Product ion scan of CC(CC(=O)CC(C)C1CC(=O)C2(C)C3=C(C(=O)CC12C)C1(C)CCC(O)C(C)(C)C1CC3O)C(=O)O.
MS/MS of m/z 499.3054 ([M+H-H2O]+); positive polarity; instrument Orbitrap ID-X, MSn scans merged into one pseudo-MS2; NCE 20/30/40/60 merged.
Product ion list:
mz:69.0333 int:19
mz:95.0853 int:12
mz:109.1010 int:11
mz:121.0646 int:17
mz:139.0752 int:16
mz:181.1011 int:11
mz:199.1119 int:11
mz:209.0961 int:26
mz:213.1275 int:27
mz:215.0857 int:14
mz:224.1195 int:28
mz:225.1277 int:14
mz:239.0855 int:28
mz:239.1431 int:100
mz:337.1798 int:23
mz:351.1949 int:34
mz:369.2060 int:28
mz:387.2174 int:24
mz:481.2944 int:51
mz:499.3050 int:62
